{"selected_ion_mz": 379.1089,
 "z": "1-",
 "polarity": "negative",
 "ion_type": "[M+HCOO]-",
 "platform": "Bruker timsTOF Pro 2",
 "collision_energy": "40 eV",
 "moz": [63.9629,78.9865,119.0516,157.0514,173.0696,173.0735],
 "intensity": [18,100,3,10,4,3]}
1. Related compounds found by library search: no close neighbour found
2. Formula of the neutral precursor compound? C15H18N4O3S
3. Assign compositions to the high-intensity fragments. 157.0514 C8H5N4-, 78.9865 CH3O2S-, 63.9629 O2S-
4. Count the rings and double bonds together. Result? 9
5. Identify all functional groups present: amide; sulfone; benzene ring; pyrrolidine
6. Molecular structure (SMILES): CS(=O)(=O)C1CCN(C(=O)Cn2cc(-c3ccccc3)nn2)C1
